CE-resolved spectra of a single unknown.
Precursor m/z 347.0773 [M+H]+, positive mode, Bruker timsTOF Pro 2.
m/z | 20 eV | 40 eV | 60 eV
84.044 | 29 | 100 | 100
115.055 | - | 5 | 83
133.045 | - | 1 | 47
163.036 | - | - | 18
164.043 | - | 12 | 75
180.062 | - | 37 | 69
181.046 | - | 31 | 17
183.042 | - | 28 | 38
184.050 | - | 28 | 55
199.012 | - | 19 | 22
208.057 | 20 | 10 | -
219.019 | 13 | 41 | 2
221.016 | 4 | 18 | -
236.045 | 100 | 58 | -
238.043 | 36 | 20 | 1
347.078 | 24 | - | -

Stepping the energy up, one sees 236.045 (C10H10ClF3N+) lose its lead to 84.044 (C4H6NO+).
Which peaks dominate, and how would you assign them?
236.045 C10H10ClF3N+; 219.019 C10H7ClF3+; 208.057 C11H8F2NO+; 184.050 C10H7F3+; 183.042 C10H6F3+; 180.062 C10H8F2N+; 164.043 C10H6F2+; 115.055 C9H7+
What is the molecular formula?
C15H14ClF3N2O2
Connectivity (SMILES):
FC(F)(F)c1ccc(Cl)c(C2(NC(=O)C3CCC(=O)N3)CC2)c1
